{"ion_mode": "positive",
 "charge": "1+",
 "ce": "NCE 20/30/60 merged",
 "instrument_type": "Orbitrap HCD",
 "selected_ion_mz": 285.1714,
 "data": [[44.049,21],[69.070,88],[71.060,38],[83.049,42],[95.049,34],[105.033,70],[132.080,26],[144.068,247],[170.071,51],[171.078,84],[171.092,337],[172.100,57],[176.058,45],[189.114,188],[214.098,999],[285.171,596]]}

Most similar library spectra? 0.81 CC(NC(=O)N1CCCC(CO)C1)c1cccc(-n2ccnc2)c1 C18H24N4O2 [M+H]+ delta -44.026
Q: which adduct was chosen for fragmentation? [M+H]+
Chemical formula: C16H20N4O
Annotated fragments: 214.098 C12H12N3O+, 172.100 C11H12N2+, 171.092 C11H11N2+, 171.078 C10H9N3+, 144.068 C9H8N2+
Structure, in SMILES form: c1cn(-c2ccc(C(C)NC(=O)N3CCCC3)cc2)cn1
